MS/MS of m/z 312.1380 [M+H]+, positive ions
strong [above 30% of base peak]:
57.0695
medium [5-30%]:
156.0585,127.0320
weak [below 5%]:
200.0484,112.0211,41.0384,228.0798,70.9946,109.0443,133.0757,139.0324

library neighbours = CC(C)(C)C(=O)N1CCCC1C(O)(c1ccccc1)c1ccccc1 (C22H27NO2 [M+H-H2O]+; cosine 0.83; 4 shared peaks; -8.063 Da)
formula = C14H21N3O3S
fragments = 156.0585 C6H10N3S+; 127.0320 C5H7N2S+; 57.0695 C4H9+
smiles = CC(C)(C)C(=O)Nc1nc2c(s1)CN(C(=O)OCC)CC2
instrument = Orbitrap ID-X
collision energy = NCE 60%
